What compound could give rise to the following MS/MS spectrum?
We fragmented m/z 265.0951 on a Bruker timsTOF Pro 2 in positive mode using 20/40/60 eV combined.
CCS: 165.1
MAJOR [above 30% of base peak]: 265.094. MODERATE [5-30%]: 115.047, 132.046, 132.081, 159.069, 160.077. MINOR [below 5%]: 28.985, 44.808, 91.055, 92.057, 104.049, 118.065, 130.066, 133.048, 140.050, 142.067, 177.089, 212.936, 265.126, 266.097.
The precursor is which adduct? [M+Na]+. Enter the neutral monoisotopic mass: 242.1055. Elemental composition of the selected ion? C14H14N2NaO2+. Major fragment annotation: 160.077 C10H10NO+; 159.069 C10H9NO+; 142.067 C10H8N+; 132.081 C9H10N+; 132.046 C8H6NO+. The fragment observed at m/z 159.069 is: C10H9NO+. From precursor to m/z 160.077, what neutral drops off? C4H4NNaO. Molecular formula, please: C14H14N2O2. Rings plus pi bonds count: 9. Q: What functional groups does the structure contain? amide; benzene ring. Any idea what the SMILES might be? Cc1cc(C(=O)N2CCCc3ccccc32)no1.
